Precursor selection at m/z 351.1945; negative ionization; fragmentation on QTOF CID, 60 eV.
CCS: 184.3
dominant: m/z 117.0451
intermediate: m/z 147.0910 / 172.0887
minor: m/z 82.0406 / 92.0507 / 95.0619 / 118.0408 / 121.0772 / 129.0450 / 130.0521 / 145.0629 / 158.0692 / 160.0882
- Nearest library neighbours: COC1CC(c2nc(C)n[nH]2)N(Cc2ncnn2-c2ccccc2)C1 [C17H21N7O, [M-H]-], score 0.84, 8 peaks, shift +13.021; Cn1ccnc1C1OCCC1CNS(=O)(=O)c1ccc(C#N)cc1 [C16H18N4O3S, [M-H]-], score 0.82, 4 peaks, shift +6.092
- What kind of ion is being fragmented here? [M-H]-
- Anyone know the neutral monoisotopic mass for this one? 352.2012
- Neutral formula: C19H24N6O
- How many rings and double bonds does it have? 11
- Substructure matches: methoxy; tertiary amine; benzene ring; pyrrolidine; imidazole
- In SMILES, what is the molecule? COC1CC(c2nc(C)c(C)[nH]2)N(Cc2ncnn2-c2ccccc2)C1
